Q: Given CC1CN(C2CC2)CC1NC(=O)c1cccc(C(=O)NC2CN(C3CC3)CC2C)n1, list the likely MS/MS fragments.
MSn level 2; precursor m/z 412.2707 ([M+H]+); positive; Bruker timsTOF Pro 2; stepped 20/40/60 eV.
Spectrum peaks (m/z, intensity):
#Product m/z	Relative intensity	Ion
412.2722	100	C23H34N5O2+
124.1127	50	C8H14N+
164.1441	31
122.0971	16	C8H12N+
167.1184	10	C9H15N2O+
331.2133	10	C18H27N4O2+
94.0654	9	C6H8N+
96.0806	5	C6H10N+
